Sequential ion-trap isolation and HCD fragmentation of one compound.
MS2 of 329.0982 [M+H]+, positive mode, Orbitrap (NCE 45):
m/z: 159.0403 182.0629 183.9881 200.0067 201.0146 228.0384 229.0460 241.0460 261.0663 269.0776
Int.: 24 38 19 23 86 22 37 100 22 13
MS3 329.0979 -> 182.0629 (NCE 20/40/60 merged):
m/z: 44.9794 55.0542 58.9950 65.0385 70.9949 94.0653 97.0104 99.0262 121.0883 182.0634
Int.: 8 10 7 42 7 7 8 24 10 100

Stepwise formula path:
C14H21N2O3S2+ -(C5H9NO2S)-> C9H12NOS+
FORMULA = C14H20N2O3S2
SMILES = O=C(NCC1CCN(S(=O)(=O)C2CC2)CC1)c1ccsc1
